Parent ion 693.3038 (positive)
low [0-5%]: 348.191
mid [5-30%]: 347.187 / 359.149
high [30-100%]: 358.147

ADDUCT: [2M+Na]+
FORMULA: C13H20F3N5O2
RDBE: 5
INSTRUMENT: Bruker timsTOF Pro 2
COLLISION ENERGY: 40 eV
CCS: 252.6
